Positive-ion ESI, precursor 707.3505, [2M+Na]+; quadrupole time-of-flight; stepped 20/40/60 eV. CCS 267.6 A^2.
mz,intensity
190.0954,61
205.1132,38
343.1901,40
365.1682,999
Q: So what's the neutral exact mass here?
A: 342.1804
Q: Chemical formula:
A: C17H22N6O2
Q: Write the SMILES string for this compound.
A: Cn1nc(C)cc1N1CCC(NC(=O)c2ccnc(N(C)C)c2)C1=O
Q: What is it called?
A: N-[1-(1,3-dimethyl-1H-pyrazol-5-yl)-2-oxopyrrolidin-3-yl]-2-(dimethylamino)pyridine-4-carboxamide
